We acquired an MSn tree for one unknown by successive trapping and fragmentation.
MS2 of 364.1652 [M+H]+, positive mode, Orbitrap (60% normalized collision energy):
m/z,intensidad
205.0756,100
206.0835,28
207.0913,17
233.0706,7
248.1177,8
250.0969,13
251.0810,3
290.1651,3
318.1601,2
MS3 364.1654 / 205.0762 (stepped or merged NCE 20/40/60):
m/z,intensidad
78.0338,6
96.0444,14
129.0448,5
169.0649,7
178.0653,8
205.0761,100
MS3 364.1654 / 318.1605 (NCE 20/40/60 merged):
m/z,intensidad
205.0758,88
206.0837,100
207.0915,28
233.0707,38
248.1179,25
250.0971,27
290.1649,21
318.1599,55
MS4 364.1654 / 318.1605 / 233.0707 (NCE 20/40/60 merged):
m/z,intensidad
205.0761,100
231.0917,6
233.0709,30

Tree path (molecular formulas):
C21H22N3O3+, minus C7H13NO3 gives C14H9N2+
C21H22N3O3+, minus CH2O2 gives C20H20N3O+, minus C5H11N gives C15H9N2O+
- What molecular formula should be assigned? C21H21N3O3
- Which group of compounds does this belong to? Carboxylic acids and derivatives / Amino acids, peptides, and analogues
- Elucidated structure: CC(C)CC(NC(=O)c1cc(-c2ccccn2)nc2ccccc12)C(=O)O
